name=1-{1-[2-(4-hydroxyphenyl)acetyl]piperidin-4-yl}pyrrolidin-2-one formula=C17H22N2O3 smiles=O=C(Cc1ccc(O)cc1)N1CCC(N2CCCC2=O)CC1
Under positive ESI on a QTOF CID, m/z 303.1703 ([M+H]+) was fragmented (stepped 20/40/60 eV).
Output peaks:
dominant (> 30 %): 303.1712 [C17H23N2O3+] 169.1347 [C9H17N2O+] 107.0497 [C7H7O+]. intermediate (5–30 %): 152.1078 [C9H14NO+] 124.0765 [C7H10NO+] 84.0814 [C5H10N+] 77.0390 [C6H5+]. minor (≤ 5 %): 86.0606 [C4H8NO+].
